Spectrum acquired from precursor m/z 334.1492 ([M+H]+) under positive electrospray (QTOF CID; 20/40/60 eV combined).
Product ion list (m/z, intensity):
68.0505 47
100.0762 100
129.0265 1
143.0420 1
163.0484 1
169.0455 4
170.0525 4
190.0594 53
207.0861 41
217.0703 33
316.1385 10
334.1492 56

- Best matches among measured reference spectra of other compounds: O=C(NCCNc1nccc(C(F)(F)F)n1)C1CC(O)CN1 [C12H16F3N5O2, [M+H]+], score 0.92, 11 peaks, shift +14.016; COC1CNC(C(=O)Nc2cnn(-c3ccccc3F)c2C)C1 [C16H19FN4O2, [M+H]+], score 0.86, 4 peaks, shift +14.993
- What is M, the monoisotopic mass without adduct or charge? 333.1413
- Possible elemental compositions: C12H25F2NO5S (-0.7 ppm), C13H18F3N5O2 (+2.0 ppm), C13H21F2N5OS (-4.7 ppm), C10H25ClFN5O2S (+5.3 ppm), C12H22F3NO6 (+6.0 ppm); 46 CHNOPSFCl formulas within 10 ppm
- Suggest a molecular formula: C13H18F3N5O2
- Ring/double-bond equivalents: 6
- Structure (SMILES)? C(CNc1nccc(C(F)(F)F)n1)NC(=O)C1CC(OC)CN1
